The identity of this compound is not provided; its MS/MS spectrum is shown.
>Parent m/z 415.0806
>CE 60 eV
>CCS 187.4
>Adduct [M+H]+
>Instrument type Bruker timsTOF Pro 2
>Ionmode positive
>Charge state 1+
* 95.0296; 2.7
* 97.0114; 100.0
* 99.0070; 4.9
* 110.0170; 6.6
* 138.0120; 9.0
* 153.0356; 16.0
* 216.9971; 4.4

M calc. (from [M+H]+): 415.0806 - 1.0073 = 414.0733 Da
Of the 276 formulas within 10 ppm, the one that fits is C17H19FN2O5S2 (+3.3 ppm, RDBE 9).
Top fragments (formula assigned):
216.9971 C8H6FO4S+, loss of C9H14N2OS
153.0356 C8H6FO2+, loss of C9H14N2O3S2
138.0120 C7H3FO2+, loss of C10H17N2O3S2
110.0170 C6H3FO+, loss of C11H17N2O4S2
For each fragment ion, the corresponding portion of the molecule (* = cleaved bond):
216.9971 *S(=O)(=O)c1cccc(F)c1C(=O)OC
153.0356 *c1cccc(F)c1C(=O)OC
138.0120 *OC(=O)c1c(*)cccc1F
Record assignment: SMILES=CCN(CC(=O)NCc1cccs1)S(=O)(=O)c1cccc(F)c1C(=O)OC; formula=C17H19FN2O5S2
